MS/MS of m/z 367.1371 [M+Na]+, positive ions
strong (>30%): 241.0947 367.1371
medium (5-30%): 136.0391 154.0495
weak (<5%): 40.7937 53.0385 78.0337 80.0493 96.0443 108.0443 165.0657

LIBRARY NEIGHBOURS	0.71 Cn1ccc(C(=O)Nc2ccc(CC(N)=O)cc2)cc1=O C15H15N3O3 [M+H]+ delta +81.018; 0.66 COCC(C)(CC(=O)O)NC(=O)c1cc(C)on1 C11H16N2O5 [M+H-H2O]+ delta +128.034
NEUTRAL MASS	344.1485
CANDIDATE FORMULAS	C13H25FO9 (-1.1 ppm), C19H27Cl2F (+1.4 ppm), C17H20N4O4 (-1.7 ppm), C16H24O8 (+2.2 ppm), C10H17FN10O3 (+2.8 ppm); 31 CHNOPSFCl formulas within 5 ppm
FORMULA	C17H20N4O4
FRAGMENTS	241.0947 C12H14N2NaO2+; 136.0391 C7H6NO2+; 53.0385 C4H5+
SMILES	n1ccnc(OC)c1OC1CCCN(C(=O)c2cccn(C)c2=O)C1
INSTRUMENT	Orbitrap ID-X, MSn scans merged into one pseudo-MS2
COLLISION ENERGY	NCE 20/40/45/60 merged
